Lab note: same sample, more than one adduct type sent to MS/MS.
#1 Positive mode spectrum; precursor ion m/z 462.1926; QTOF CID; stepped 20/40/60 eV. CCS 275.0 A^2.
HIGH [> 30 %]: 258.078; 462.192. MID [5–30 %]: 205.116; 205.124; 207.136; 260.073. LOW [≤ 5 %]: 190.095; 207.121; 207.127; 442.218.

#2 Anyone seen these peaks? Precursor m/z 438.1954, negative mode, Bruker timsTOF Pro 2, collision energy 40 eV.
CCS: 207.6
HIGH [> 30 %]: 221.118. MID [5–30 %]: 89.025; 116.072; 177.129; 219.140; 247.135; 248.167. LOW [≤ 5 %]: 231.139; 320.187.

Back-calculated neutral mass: 439.2034 from 462.1926 as [M+Na]+, 439.2027 from 438.1954 as [M-H]-.
formula: C22H33NO6S
fragments: from the [M-H]- precursor, 248.167 C15H22NO2-, 247.135 C15H19O3-, 221.118 C13H17O3-, 219.140 C14H19O2-, 177.129 C12H17O-
smiles: CCN(C(=O)C(C)OC(=O)c1cc(C(C)C)cc(C(C)C)c1O)C1CCS(=O)(=O)C1
